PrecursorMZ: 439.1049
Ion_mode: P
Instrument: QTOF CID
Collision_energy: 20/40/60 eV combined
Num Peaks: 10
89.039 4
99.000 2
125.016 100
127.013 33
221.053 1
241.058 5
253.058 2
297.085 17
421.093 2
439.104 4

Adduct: [M+H]+
Neutral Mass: 438.0958
Precursor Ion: C21H19ClF3N2O3+
Fragments: 241.058 C11H8F3N2O+, 89.039 C7H5+
Formula: C21H18ClF3N2O3
Rdbe: 12
Smiles: O=c1c(C(F)(F)F)cc(-c2ccccc2)nn1CC(O)COCc1ccccc1Cl
